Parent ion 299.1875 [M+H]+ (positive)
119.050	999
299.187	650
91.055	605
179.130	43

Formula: C17H22N4O
Fragments: 179.130 C9H15N4+, 119.050 C8H7O+, 91.055 C7H7+
Groups: amide, benzene ring, piperidine
Smiles: CCn1cnnc1C1CCN(C(=O)c2ccccc2C)CC1
Name: 4-(4-ethyl-4H-1,2,4-triazol-3-yl)-1-(2-methylbenzoyl)piperidine
Instrument: Bruker timsTOF Pro 2
Collision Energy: stepped 20/40/60 eV
Ccs: 169.7
